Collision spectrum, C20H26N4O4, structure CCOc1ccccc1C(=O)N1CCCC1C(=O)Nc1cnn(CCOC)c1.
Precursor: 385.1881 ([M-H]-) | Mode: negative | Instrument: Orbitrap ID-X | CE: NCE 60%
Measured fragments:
mz,intensity,formula
41.998,158,CNO-
67.018,171,C4H3O-
81.032,89,C3H3N3-
93.034,286,C6H5O-
108.020,451,C4H2N3O-
114.056,170,
136.040,62,C7H6NO2-
136.051,75,C6H6N3O-
140.082,78,C6H10N3O-
144.045,999,C9H6NO-
162.055,91,C9H8NO2-
237.135,363,C11H17N4O2-
